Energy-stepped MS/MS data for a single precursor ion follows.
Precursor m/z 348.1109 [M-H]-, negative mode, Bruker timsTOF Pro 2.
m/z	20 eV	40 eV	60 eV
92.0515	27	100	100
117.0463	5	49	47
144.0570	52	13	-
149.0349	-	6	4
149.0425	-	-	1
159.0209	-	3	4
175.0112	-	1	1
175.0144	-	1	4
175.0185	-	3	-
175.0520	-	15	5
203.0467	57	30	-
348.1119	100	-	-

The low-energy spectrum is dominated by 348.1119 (C18H14N5O3-), the high-energy spectrum by 92.0515 (C6H6N-).
Elemental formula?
C18H15N5O3
Which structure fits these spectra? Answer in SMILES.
CC1Oc2ccc(NC(=O)c3cnn(-c4ccccc4)n3)cc2NC1=O
Record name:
N-(2-methyl-3-oxo-3,4-dihydro-2H-1,4-benzoxazin-6-yl)-2-phenyl-2H-1,2,3-triazole-4-carboxamide
